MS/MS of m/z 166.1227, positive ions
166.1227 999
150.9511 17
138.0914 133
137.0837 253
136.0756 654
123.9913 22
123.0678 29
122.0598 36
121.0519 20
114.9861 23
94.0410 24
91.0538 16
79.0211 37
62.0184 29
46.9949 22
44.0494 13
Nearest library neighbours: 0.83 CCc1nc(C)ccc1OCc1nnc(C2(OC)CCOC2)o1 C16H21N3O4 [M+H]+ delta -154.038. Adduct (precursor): [M]+. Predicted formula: C10H16NO+. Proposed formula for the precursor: C10H16NO+. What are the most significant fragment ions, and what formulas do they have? 138.0914 C8H12NO+; 137.0837 C8H11NO+; 136.0756 C8H10NO+. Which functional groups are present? phenol; quaternary ammonium; benzene ring. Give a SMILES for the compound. CC[N+](C)(C)c1cccc(O)c1. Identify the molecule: edrophonium. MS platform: Orbitrap ID-X. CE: stepped or merged NCE 15/20/45/60.
